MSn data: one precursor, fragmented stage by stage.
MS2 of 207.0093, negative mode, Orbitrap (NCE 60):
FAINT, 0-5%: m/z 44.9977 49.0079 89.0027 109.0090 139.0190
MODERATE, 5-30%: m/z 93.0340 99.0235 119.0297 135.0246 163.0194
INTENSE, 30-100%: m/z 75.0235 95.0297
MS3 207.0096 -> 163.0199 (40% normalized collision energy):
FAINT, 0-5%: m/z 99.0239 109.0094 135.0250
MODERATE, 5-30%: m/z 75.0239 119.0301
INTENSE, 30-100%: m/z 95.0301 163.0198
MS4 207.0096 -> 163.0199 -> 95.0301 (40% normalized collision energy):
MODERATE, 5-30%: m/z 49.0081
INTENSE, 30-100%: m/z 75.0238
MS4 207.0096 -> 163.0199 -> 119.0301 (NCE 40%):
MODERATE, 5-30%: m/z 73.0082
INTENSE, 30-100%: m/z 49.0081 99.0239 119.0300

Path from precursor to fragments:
C10H4FO4- -(CO2)-> C9H4FO2- -(CO2)-> C8H4F-
- By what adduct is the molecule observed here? [M-H]-
- What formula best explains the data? C10H5FO4
- SMILES: O=C(O)c1cc(=O)c2ccc(F)cc2o1
